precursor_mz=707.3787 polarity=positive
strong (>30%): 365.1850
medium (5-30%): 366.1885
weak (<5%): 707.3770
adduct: [2M+Na]+
formula: C20H26N2O3
precursor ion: C40H52N4NaO6+
instrument: Bruker timsTOF Pro 2
collision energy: stepped 20/40/60 eV
ccs: 265.4
